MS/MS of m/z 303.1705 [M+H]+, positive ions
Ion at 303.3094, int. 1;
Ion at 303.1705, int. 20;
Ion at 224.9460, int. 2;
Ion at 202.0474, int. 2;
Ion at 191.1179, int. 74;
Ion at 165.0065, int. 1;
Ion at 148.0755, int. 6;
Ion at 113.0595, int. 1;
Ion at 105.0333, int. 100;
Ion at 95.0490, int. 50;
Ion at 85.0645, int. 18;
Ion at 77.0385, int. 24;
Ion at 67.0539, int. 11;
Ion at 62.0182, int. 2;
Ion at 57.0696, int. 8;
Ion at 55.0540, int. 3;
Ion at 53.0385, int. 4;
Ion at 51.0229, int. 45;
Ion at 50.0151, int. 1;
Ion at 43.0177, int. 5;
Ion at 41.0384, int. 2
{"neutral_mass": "302.1630", "formula": "C17H22N2O3", "smiles": "O=C(c1ccccc1)N1CCN(C(=O)C2CCOCC2)CC1", "instrument": "Orbitrap ID-X, MSn scans merged into one pseudo-MS2", "collision_energy": "NCE 20/30/40/60 merged"}
